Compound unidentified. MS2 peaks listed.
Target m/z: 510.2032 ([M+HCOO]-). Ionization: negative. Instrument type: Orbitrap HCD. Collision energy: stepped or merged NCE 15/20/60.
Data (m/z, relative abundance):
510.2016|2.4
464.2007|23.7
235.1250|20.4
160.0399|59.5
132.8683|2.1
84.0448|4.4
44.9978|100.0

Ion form [M+HCOO]-; neutral M computed as 510.2032 - 44.9982 = 465.2050.
Formula: C26H28FN3O4, -3.0 ppm, RDBE 14 (one of 94 candidates at 5 ppm).
Peak-by-peak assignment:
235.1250 C13H16FN2O-, loss of C14H13NO5
160.0399 C9H6NO2-, loss of C18H23FN2O4
84.0448 C4H6NO-, loss of C23H23FN2O5
Fragment-to-structure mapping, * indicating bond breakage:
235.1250 *N1CCC(C(=O)NCc2ccc(F)cc2)CC1
160.0399 *N1C(=O)c2ccc(C)cc2C1=O
Annotation: Cc1ccc2c(c1)C(=O)N(CCCC(=O)N1CCC(C(=O)NCc3ccc(F)cc3)CC1)C2=O, C26H28FN3O4
